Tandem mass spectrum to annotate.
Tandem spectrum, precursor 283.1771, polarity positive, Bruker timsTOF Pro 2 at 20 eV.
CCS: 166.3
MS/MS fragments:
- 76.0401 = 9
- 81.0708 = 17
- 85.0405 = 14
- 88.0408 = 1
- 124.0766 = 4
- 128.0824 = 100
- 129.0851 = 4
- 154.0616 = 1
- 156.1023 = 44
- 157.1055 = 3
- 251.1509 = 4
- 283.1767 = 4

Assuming [M+H]+, what neutral mass results? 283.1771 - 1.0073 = 282.1698 Da.
Against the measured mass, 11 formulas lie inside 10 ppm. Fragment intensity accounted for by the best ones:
C10H23FN4O4 -1.8 ppm, 9%
C13H22N4O3 +2.2 ppm, 97%
C11H24F2N4S +3.0 ppm, 12%
C11H27N2O4P -3.6 ppm, 57%
C11H19FN8 -6.5 ppm, 59%
Alternative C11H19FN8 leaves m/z 156.1023 unexplained; C13H22N4O3 annotates it as C8H14NO2+.
Fragment-based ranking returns C13H22N4O3; error = +2.2 ppm, RDBE = 5.
Fragment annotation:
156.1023 C8H14NO2+, loss of C5H9N3O
128.0824 C5H10N3O+, loss of C8H13NO2
124.0766 C7H10NO+, loss of C6H13N3O2
85.0405 C3H5N2O+, loss of C10H18N2O2
81.0708 C6H9+, loss of C7H14N4O3
Identified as c1(CN(C)C(=O)NC2CCCC(OC)C2)nc(C)no1 (molecular formula C13H22N4O3).
